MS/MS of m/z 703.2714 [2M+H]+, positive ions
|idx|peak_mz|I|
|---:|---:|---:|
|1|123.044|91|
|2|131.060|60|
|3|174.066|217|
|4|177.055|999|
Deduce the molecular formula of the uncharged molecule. C18H17N5O3. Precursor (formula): C36H35N10O6+. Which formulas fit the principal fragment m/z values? 177.055 C10H9O3+, 123.044 C7H7O2+. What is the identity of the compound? N-[2-methyl-3-(1H-1,2,3,4-tetrazol-1-yl)phenyl]-3,4-dihydro-2H-1,5-benzodioxepine-7-carboxamide. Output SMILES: O1CCCOc2cc(C(=O)Nc3cccc(-n4cnnn4)c3C)ccc21. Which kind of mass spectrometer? Bruker timsTOF Pro 2. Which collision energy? 60 eV. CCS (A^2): 270.5.
